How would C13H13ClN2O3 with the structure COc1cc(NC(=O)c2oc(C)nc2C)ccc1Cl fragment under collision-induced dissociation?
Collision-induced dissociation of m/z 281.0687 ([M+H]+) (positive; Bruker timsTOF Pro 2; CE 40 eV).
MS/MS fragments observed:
98.0603 | 100 C5H8NO+
124.0399 | 12 C6H6NO2+
161.0711 | 35
172.0395 | 29
179.0137 | 22
187.0631 | 13
189.0669 | 19
207.0083 | 18
CCS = 172.1
